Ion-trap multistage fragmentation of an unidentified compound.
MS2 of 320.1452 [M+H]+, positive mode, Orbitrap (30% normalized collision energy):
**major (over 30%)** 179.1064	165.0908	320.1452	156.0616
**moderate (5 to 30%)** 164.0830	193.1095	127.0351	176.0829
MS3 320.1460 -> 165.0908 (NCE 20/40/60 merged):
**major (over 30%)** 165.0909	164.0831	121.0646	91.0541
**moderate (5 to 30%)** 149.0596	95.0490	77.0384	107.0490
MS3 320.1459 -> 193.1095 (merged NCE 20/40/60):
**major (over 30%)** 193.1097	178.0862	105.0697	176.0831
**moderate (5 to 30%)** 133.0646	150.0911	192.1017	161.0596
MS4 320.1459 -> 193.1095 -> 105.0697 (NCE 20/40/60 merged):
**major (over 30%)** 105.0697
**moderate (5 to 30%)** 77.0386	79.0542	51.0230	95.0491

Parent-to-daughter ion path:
C18H20F2NO2+ -(C8H7F2N)-> C10H13O2+
C18H20F2NO2+ -(C7H5F2)-> C11H15NO2+ -(C3H6NO2)-> C8H9+
Formula:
C18H19F2NO2
Best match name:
2-[(3,5-difluorophenyl)methyl]-6,7-dimethoxy-1,2,3,4-tetrahydroisoquinoline
Structure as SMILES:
COc1cc2c(cc1OC)CN(Cc1cc(F)cc(F)c1)CC2
